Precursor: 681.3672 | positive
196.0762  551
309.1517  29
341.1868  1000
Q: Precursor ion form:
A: [2M+H]+
Q: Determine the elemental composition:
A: C20H24N2O3
Q: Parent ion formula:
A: C40H49N4O6+
Q: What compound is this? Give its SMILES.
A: C(=O)(c1cccc(-c2ccccn2)c1C)N1CC(OC)CC1COC
Q: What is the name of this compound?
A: 2-{3-[(2S,4R)-4-methoxy-2-(methoxymethyl)pyrrolidine-1-carbonyl]-2-methylphenyl}pyridine
Q: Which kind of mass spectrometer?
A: Bruker timsTOF Pro 2
Q: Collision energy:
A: 40 eV
Q: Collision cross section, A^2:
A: 262.4
